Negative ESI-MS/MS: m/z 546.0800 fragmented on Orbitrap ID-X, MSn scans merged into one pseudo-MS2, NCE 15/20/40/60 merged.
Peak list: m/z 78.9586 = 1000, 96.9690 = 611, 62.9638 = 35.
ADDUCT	[M-H]-
FORMULA	C23H20F2N5O5PS
FRAGMENTS	96.9690 H2O4P-, 78.9586 O3P-, 62.9638 O2P-
CLASS	Benzenoids > Benzene and substituted derivatives > Phenylpropanes
SMILES	c1cc(C#N)ccc1-c1csc(C(C)C(Cn2cncn2)(OCOP(=O)(O)O)c2ccc(F)cc2F)n1
NAME	Fosravuconazole
